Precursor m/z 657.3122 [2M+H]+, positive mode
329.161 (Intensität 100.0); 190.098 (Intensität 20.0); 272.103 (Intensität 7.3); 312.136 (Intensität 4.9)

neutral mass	328.1535
formula	C17H20N4O3
fragments	329.161 C17H21N4O3+, 312.136 C17H18N3O3+, 272.103 C14H14N3O3+, 190.098 C10H12N3O+
groups	amide, lactam, benzene ring, pyrimidine
smiles	CCN1CC(C(=O)N(C)Cc2nc3ccccc3c(=O)[nH]2)CC1=O
name	1-ethyl-N-methyl-5-oxo-N-[(4-oxo-3,4-dihydroquinazolin-2-yl)methyl]pyrrolidine-3-carboxamide
instrument	Bruker timsTOF Pro 2
collision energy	40 eV
ccs	237.1
